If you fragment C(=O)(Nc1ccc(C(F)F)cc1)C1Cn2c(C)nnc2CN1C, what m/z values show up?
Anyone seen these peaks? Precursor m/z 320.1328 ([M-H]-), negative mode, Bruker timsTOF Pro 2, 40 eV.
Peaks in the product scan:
95.050 69
96.057 20
102.035 25
121.033 37
122.042 68
123.068 23
137.083 97
149.028 18
165.079 37
177.083 20
280.121 71
300.128 100
Ion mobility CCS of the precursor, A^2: 177.5
